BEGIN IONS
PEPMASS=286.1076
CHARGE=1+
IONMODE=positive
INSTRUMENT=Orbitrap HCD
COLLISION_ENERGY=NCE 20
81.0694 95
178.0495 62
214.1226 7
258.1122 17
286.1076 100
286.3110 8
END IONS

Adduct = [M+H-H2O]+
Neutral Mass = 303.1107
Formula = C16H17NO5
Groups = carboxylic acid; ester; amide; methoxy; benzene ring
Smiles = COC(=O)c1ccc(NC(=O)C2CC=CCC2C(=O)O)cc1
